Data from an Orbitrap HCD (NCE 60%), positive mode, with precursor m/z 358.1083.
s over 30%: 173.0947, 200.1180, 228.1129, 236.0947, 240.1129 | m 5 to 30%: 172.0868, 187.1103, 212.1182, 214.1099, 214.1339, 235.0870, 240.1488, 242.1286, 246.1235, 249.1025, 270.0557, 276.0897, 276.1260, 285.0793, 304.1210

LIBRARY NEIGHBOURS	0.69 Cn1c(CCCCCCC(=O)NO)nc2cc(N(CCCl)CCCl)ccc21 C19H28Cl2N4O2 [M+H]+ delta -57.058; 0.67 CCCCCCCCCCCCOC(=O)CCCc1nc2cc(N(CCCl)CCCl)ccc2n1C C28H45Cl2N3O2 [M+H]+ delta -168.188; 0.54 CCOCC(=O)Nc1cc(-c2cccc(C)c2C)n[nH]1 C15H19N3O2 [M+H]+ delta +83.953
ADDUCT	[M+H]+
NEUTRAL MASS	357.1011
CANDIDATE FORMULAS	C16H21Cl2N3O2 (-0.2 ppm), C9H20ClF4N5OS (-0.8 ppm), C11H18ClF2N5O4 (-1.4 ppm), C14H20ClN5O2S (-4.5 ppm); 49 CHNOPSFCl formulas within 5 ppm
FORMULA	C16H21Cl2N3O2
PRECURSOR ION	C16H22Cl2N3O2+
CLASS	Organoheterocyclic compounds > Benzimidazoles
GROUPS	carboxylic acid; aniline nitrogen; benzene ring; imidazole
NAME	Bendamustine
SMILES	Cn1c(CCCC(=O)O)nc2cc(N(CCCl)CCCl)ccc21
